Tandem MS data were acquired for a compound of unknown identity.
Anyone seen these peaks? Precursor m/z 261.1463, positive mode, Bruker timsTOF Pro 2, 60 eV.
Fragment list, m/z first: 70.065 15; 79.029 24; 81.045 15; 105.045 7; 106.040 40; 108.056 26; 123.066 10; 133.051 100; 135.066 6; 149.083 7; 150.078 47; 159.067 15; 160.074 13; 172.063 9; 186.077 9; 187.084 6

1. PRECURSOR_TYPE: [M+H]+
2. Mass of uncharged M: 260.1386
3. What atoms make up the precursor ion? C12H17N6O+
4. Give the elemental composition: C12H16N6O
5. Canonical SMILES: CC(=O)NC1CC(Nc2ncnc3c2ncn3C)C1
